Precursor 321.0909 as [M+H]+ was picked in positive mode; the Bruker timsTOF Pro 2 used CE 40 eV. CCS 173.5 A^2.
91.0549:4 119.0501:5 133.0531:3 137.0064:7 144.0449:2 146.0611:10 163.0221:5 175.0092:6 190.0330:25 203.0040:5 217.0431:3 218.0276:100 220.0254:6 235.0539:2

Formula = C15H16N2O4S
Fragments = 218.0276 C11H8NO2S+, 190.0330 C10H8NOS+, 175.0092 C9H5NOS+
Smiles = COC(=O)CCNC(=O)c1csc(-c2ccccc2OC)n1
